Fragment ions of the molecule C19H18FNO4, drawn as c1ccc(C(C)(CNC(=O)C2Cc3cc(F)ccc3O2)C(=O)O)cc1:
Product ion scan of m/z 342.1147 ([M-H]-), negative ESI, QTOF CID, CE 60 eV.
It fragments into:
WEAK: 180.048,89.040,117.035,111.026. MEDIUM: 135.026,162.036. STRONG: 137.041.
Ion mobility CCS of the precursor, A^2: 181.7
